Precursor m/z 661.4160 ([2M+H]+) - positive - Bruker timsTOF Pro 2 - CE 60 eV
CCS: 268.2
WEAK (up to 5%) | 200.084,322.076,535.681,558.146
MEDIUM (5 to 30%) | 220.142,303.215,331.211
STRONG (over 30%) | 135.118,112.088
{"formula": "C18H26N4O2", "fragments": "331.211 C18H27N4O2+; 135.118 C10H15+; 112.088 C5H10N3+", "smiles": "C12CC3CC(C1)CC(C(=O)NCC(=O)Nc1c(C)n[nH]c1C)(C3)C2"}
